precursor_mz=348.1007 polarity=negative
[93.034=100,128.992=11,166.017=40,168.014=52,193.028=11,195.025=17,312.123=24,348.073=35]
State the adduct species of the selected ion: [M+Cl]-. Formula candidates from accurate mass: C16H21F2NOS (+0.3 ppm), C18H19NO4 (-0.3 ppm), C13H20ClN5O2 (+2.4 ppm), C12H20N5O3P (+2.9 ppm); 20 CHNOPSFCl formulas within 5 ppm. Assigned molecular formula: C18H19NO4. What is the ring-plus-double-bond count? 10. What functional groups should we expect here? ester, amide, benzene ring. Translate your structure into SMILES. C(COc1ccccc1)C(=O)Nc1cccc(C(=O)OCC)c1. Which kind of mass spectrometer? Orbitrap ID-X, MSn scans merged into one pseudo-MS2. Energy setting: merged NCE 15/20/40/60.
